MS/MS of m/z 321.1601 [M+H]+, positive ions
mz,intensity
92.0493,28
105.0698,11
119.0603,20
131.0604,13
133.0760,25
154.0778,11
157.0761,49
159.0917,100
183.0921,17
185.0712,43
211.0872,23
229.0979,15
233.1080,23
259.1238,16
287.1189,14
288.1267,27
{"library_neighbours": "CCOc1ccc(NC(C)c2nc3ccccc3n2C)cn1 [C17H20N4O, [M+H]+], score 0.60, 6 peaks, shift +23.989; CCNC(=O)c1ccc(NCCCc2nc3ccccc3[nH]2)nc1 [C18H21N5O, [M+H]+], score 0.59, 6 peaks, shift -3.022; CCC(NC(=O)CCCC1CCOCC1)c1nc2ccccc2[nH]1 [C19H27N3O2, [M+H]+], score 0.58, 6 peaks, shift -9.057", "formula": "C20H20N2O2", "precursor_ion": "C20H21N2O2+", "fragments": "288.1267 C19H16N2O+; 185.0712 C11H9N2O+; 159.0917 C10H11N2+; 157.0761 C10H9N2+; 92.0493 C6H6N+", "smiles": "c12ccccc1NC1=C(C(=O)OC(C)C1)C(c1ccc(C)cc1)N2", "instrument": "Orbitrap ID-X", "collision_energy": "60% (normalized)"}
